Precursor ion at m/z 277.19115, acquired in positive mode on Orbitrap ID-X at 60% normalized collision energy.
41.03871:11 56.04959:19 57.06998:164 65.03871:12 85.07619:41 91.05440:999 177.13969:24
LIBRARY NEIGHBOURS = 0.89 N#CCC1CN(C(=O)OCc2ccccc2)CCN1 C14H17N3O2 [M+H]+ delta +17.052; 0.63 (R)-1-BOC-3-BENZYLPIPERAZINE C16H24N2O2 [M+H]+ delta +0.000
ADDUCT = [M+H]+
FORMULA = C16H24N2O2
FRAGMENTS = 91.05440 C7H7+, 85.07619 C4H9N2+, 57.06998 C4H9+
SMILES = CC(C)(C)OC(=O)N1CCN(Cc2ccccc2)CC1
